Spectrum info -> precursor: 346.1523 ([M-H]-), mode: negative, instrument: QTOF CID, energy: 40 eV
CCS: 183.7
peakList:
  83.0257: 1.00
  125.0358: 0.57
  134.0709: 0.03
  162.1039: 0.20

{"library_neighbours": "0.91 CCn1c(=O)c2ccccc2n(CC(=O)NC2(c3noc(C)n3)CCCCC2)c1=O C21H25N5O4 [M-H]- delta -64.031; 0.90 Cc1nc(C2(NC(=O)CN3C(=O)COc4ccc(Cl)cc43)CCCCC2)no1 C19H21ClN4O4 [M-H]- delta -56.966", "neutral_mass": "347.1594", "formula": "C16H21N5O4", "precursor_ion": "C16H20N5O4-", "fragments": "162.1039 C9H12N3-; 125.0358 C5H5N2O2-; 83.0257 C3H3N2O-", "groups": "amide; pyrimidine", "smiles": "c1(=O)ccn(CC(=O)NC2(c3noc(C)n3)CCCCC2)c(=O)n1C"}
